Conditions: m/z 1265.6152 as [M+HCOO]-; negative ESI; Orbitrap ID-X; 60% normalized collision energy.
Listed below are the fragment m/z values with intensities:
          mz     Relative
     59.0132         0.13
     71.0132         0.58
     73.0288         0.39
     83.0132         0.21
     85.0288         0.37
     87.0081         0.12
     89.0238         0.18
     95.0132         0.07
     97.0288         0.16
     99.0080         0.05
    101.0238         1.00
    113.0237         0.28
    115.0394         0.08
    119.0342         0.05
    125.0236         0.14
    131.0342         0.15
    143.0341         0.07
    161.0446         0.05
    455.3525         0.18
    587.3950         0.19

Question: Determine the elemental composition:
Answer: C59H96O26
Question: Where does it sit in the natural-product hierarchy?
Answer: Terpenoids > Triterpenoids
Question: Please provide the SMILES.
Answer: CC1OC(OC2C(CO)OC(OCC3OC(OC(=O)C45CCC(C)(C)CC4C4=CCC6C7(C)CCC(OC8OCC(O)C(O)C8OC8OC(CO)C(O)C(O)C8O)C(C)(C)C7CCC6(C)C4(C)CC5)C(O)C(O)C3O)C(O)C2O)C(O)C(O)C1O
Question: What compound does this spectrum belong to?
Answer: Ciwujianoside A1
